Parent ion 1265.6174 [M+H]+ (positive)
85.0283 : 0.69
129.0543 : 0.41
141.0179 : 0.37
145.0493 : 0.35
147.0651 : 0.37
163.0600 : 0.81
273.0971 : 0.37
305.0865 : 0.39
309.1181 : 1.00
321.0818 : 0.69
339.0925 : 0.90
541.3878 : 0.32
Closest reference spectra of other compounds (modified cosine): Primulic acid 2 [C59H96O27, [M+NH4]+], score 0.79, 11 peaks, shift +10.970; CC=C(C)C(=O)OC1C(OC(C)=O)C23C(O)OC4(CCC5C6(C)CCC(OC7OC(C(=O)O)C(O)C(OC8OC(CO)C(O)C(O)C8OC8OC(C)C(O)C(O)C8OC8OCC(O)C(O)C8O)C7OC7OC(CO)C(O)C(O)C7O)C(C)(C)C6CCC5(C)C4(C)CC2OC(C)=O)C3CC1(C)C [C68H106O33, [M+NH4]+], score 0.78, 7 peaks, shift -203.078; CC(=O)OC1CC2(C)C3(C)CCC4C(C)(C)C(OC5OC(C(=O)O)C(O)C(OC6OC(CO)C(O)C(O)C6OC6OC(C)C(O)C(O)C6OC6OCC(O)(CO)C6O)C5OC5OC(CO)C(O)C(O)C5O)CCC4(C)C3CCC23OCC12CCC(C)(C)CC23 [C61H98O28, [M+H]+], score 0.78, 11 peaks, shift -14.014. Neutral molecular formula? C60H96O28. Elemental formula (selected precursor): C60H97O28+. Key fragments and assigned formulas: 339.0925 C12H19O11+, 321.0818 C12H17O10+, 309.1181 C12H21O9+, 305.0865 C12H17O9+, 163.0600 C6H11O5+, 141.0179 C6H5O4+, 129.0543 C6H9O3+, 85.0283 C4H5O2+. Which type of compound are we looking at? Lipids and lipid-like molecules > Prenol lipids > Terpene glycosides. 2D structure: CC(=O)OC1C(OC(=O)C(C)C)C2(CO)C(CC1(C)C)C1=CCC3C4(C)CCC(OC5OC(C)C(OC6OC(C(=O)O)C(O)C(OC7OC(CO)C(O)C(O)C7OC7OC(CO)C(O)C(O)C7O)C6O)C(O)C5O)C(C)(C)C4CCC3(C)C1(C)C(O)C2O. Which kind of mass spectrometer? Orbitrap ID-X, MSn scans merged into one pseudo-MS2. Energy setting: NCE 15/20/40/60 merged.
